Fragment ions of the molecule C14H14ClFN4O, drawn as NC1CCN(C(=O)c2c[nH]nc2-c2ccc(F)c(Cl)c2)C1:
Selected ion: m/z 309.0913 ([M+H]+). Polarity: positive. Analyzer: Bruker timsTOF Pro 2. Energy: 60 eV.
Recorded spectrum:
70.066:0.30 <C4H8N+>
87.092:0.18 <C4H11N2+>
108.984:0.07 <C6H2Cl+>
128.991:0.38 <C6H3ClF+>
132.025:0.11
132.037:0.13
133.033:0.12
140.991:0.42
156.001:0.12
156.997:0.12
160.044:0.10 <C9H5FN2+>
167.006:0.28
168.001:1.00
188.039:0.14
195.996:0.64
223.007:0.20 <C10H5ClFN2O+>
Collision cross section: 169.5
